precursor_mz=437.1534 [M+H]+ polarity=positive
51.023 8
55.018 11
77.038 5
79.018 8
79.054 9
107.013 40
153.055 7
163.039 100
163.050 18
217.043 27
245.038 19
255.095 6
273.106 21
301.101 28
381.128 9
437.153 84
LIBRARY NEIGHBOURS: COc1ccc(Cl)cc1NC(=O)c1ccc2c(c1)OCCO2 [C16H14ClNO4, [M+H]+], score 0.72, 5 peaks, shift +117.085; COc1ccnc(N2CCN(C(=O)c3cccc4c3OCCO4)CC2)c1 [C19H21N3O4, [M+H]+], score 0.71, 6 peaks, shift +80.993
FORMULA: C24H24N2O4S
DIAGNOSTIC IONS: 77.038 = phenyl
RDBE: 14
SMILES: CCc1c2c(nc3sc(C(=O)c4ccc5c(c4)OCCO5)c(N)c13)CC(C)(C)CC2=O
INSTRUMENT: Orbitrap ID-X, MSn scans merged into one pseudo-MS2
COLLISION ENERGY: merged NCE 20/40/60
